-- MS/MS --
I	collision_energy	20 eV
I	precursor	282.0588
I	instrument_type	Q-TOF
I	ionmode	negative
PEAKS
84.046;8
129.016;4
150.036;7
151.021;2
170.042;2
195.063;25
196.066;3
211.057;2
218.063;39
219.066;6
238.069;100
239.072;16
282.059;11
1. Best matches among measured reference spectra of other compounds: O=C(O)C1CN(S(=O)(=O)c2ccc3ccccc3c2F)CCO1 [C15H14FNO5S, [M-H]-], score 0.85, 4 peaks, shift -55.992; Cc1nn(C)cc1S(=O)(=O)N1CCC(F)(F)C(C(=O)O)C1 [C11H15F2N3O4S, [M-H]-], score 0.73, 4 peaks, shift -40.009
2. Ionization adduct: [M-H]-
3. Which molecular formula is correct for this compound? C13H11F2NO4
4. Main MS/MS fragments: 238.069 C12H10F2NO2-, 218.063 C12H9FNO2-, 150.036 C8H5FNO-, 129.016 C6H3F2O-, 84.046 C4H6NO-
5. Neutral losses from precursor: CO2 (carbon dioxide) to 238.069
6. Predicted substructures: carboxylic acid; amide; benzene ring; aryl fluoride
7. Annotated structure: O=C(O)C1(C(=O)NC2COc3cc(F)cc(F)c32)CC1
